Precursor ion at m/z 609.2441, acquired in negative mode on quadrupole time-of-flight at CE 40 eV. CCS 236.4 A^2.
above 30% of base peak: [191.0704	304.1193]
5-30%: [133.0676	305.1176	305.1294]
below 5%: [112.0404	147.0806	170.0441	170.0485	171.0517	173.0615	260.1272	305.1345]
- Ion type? [2M-H]-
- Give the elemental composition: C16H19NO5
- Groups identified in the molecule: carboxylic acid; amide; benzene ring; morpholine
- Assigned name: 4-[2-(2,3-dihydro-1H-inden-5-yloxy)acetyl]morpholine-3-carboxylic acid
- Tentative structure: O=C(O)C1COCCN1C(=O)COc1ccc2c(c1)CCC2
